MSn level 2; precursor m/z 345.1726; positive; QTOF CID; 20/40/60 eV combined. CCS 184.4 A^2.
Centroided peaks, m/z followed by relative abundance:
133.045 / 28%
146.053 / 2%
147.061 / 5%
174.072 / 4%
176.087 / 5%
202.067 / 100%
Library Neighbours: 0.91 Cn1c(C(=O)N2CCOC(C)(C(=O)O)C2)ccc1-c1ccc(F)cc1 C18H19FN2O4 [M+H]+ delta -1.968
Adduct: [M+H]+
Candidate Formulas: C18H21FN4O2 (+1.4 ppm), C14H26F2O7 (+1.9 ppm), C10H25FN6O4S (+3.3 ppm), C13H27F2N2O4P (-6.8 ppm), C15H25FN4O2S (-8.4 ppm); 55 CHNOPSFCl formulas within 10 ppm
Formula: C18H21FN4O2
Fragments: 202.067 C12H9FNO+, 176.087 C11H11FN+, 174.072 C11H9FN+
Smiles: Cn1c(C(=O)NC2CCN(C(N)=O)CC2)ccc1-c1ccc(F)cc1
